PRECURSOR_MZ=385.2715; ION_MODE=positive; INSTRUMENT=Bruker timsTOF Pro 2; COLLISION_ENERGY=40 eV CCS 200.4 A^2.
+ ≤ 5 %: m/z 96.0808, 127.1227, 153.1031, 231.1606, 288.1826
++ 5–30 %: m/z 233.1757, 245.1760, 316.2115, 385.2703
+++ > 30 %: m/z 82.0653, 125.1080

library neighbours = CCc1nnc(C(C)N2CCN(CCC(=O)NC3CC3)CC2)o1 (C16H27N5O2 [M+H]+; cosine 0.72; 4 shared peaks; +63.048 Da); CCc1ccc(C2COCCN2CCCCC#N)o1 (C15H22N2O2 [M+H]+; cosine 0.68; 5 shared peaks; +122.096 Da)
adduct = [M+H]+
formula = C21H32N6O
smiles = O=C(C1CN2CCCN1CC2)N1CCC(c2nccc(N3CCCC3)n2)CC1
